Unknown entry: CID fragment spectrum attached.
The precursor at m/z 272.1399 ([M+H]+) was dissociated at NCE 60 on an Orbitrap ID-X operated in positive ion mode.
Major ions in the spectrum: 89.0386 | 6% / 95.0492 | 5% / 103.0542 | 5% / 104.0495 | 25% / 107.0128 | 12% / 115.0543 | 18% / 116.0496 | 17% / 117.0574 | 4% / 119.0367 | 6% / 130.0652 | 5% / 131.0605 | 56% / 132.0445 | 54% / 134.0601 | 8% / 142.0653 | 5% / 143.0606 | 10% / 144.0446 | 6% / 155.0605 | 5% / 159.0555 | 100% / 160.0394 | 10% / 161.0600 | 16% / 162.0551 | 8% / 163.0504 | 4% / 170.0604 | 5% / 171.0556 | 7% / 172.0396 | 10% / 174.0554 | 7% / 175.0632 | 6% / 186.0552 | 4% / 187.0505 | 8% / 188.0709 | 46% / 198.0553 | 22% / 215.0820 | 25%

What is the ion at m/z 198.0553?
C12H8NO2+
Seeing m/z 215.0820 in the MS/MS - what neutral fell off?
C3H7N
Provide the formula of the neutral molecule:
C15H17N3O2
Please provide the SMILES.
c1cc2c(cc1-c1[nH]ncc1CNC1CC1)OCCO2
